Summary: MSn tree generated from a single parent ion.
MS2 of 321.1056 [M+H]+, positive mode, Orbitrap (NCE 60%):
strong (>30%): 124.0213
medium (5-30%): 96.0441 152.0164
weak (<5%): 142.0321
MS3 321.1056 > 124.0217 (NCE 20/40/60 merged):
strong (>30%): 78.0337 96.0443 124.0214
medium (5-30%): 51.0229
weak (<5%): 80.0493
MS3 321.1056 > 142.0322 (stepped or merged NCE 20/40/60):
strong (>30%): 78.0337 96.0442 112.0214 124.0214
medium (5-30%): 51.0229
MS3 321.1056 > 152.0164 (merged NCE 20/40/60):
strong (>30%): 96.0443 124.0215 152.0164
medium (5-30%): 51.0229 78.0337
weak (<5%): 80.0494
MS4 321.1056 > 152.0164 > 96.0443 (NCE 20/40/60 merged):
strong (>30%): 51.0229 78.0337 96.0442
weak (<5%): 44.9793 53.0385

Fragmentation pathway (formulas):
C19H17N2OS+ -(C13H11NO)-> C6H6NS+
C19H17N2OS+ -(C12H11N)-> C7H6NOS+ -(C2S)-> C5H6NO+
FORMULA: C19H16N2OS
SMILES: O=C(CSc1ccccn1)N(c1ccccc1)c1ccccc1
NAME: N,N-diphenyl-2-(2-pyridinylsulfanyl)acetamide
